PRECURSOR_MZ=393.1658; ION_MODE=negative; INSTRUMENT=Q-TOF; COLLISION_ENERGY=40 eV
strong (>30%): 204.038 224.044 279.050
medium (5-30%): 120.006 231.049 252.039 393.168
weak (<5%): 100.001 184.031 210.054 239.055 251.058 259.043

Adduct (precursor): [M-H]-
Which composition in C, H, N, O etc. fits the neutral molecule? C18H21F3N6O
Propose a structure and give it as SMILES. N1(C(=O)CNc2cc(C(F)(F)F)nc(-c3cccnc3)n2)CCN(CC)CC1
Identified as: 1-(4-ethylpiperazin-1-yl)-2-{[2-(pyridin-3-yl)-6-(trifluoromethyl)pyrimidin-4-yl]amino}ethan-1-one
